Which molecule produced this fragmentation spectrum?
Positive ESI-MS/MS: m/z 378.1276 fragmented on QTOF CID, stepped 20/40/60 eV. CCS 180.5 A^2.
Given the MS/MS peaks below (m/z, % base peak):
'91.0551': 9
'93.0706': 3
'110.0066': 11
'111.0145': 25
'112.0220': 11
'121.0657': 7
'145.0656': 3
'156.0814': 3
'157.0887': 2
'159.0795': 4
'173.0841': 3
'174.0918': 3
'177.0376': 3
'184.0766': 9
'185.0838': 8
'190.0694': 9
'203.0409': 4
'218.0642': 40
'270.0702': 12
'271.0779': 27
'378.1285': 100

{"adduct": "[M+H]+", "fragments": "270.0702 C14H12N3OS+, 218.0642 C12H12NOS+, 112.0220 C5H6NS+, 111.0145 C5H5NS+, 110.0066 C5H4NS+", "formula": "C21H19N3O2S", "groups": "benzene ring, thiazole, pyrimidine", "smiles": "Cc1ccc(OCc2nc(Cn3cnc4c(C)cccc4c3=O)cs2)cc1"}
